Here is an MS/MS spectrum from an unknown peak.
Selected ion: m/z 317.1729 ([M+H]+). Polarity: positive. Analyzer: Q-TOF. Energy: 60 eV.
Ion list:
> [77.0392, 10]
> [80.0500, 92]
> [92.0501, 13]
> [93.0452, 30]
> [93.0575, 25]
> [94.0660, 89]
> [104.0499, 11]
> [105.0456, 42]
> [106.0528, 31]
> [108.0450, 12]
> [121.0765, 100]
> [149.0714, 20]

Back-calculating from [M+H]+, 317.1729 - 1.0073 yields a neutral mass of 316.1656 Da.
33 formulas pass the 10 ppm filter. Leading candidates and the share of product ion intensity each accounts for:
C12H21FN6O3 -0.9 ppm, 100%
C15H20N6O2 +2.7 ppm, 100%
C10H21ClN10 +5.4 ppm, 100%
Coverage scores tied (C15H20N6O2, C10H21ClN10); formula set to C15H20N6O2 (+2.7 ppm, RDBE 9).
Major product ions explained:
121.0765 C7H9N2+, loss of C8H12N4O2
106.0528 C6H6N2+, loss of C9H15N4O2
105.0456 C6H5N2+, loss of C9H16N4O2
94.0660 C6H8N+, loss of C9H13N5O2
93.0575 C6H7N+, loss of C9H14N5O2
93.0452 C5H5N2+, loss of C10H16N4O2
80.0500 C5H6N+, loss of C10H15N5O2
Explained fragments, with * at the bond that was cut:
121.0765 *c1cn(C)nc1C1CC1
106.0528 *c1cn(*)nc1C1CC1
105.0456 *c1cn(*)nc1C1CC1
80.0500 *C1CCCN(*)C1
Best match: Cn1cc(C(=O)N2CCCC(c3nc(=O)[nH][nH]3)C2)c(C2CC2)n1 [C15H20N6O2]
